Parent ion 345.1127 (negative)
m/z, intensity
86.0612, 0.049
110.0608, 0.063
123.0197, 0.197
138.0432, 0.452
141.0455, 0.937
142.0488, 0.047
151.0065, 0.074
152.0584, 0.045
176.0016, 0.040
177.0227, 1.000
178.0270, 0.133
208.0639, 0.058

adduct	[M-H]-
candidate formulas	C17H19ClN4O2 (+0.9 ppm), C15H15FN6O3 (+2.9 ppm), C15H24ClN2O3P (-3.8 ppm), C16H23ClO6 (+4.8 ppm), C13H27ClO6S (-4.9 ppm); 87 CHNOPSFCl formulas within 10 ppm
formula	C17H19ClN4O2
smiles	CCc1nc(C(=O)N(C)C(C)c2nc3cc(Cl)ccc3[nH]2)c(C)o1
instrument	Bruker timsTOF Pro 2
collision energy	60 eV
ccs	187.3
